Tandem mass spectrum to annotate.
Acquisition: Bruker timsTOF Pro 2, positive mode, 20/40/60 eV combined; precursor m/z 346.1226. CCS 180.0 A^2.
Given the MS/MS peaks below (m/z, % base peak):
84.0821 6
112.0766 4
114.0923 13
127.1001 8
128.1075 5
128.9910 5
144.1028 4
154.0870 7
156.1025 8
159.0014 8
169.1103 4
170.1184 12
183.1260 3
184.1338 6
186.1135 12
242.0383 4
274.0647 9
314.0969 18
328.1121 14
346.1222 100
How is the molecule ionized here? [M+H]+. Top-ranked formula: C16H21ClFNO4. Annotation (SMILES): COCC1CN(C(=O)COc2ccc(F)cc2Cl)CC(C)(C)O1.
